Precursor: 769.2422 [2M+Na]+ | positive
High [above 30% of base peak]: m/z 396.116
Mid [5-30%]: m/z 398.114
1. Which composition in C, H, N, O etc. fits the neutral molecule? C19H20FN3O2S
2. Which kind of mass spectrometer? Bruker timsTOF Pro 2
3. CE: 60 eV
4. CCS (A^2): 260.0
